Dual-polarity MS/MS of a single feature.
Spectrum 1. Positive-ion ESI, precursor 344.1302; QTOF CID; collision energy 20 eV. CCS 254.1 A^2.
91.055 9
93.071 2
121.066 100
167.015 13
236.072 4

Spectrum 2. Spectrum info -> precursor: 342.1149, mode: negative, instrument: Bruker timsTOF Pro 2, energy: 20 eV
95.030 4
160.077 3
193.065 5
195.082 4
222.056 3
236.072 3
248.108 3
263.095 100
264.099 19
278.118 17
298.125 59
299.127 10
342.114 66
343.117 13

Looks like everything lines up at 343.1229 from 344.1302 as [M+H]+; 343.1222 from 342.1149 as [M-H]- neutral.
Formula: C19H18FNO4
Fragments: from the [M+H]+ precursor, 236.072 C12H11FNO3+, 167.015 C8H4FO3+
Smiles: COc1ccccc1CN(C(=O)c1ccc(C(=O)O)cc1F)C1CC1
Name: 4-{cyclopropyl[(2-methoxyphenyl)methyl]carbamoyl}-3-fluorobenzoic acid
